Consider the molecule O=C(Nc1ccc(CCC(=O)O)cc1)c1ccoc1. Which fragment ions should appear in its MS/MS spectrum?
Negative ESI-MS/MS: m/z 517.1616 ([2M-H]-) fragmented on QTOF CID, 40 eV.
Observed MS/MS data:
* 158.060   9%
* 184.076   8%
* 186.057   14%
* 214.090   6%
* 258.077   100%
CCS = 209.5
